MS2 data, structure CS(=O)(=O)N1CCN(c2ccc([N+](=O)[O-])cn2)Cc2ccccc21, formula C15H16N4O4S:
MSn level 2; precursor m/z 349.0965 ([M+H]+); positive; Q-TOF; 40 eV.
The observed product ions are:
117.058 23 C8H7N+
118.053 51 C7H6N2+
118.066 35 C8H8N+
120.069 39 C7H8N2+
130.066 314 C9H8N+
131.074 999 C9H9N+
153.054 22
164.046 198 C7H6N3O2+
166.062 30 C7H8N3O2+
209.095 36
223.112 44 C14H13N3+
254.092 27 C14H12N3O2+
255.088 68 C13H11N4O2+
269.104 26 C14H13N4O2+
Ion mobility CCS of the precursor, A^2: 172.0
